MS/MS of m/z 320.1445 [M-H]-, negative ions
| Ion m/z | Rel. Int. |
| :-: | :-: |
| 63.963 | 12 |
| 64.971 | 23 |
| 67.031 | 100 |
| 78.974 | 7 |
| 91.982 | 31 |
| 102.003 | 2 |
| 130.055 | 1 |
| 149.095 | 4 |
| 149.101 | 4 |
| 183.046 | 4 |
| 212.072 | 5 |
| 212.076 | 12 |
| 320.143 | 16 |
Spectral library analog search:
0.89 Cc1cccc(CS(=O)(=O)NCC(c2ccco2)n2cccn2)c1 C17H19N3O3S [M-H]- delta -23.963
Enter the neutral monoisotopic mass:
321.1511
Candidate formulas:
C16H23N3O2S (+2.1 ppm), C8H19F4N7O2 (-5.8 ppm), C13H27N3O2S2 (-8.4 ppm), C11H21F2N7S (-9.2 ppm); 34 CHNOPSFCl formulas within 10 ppm
Formula:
C16H23N3O2S
Write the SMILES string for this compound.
c1cn(CCCNS(=O)(=O)c2c(C)c(C)cc(C)c2C)cn1
Instrument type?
Bruker timsTOF Pro 2
Collision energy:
40 eV
Collision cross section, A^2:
178.3
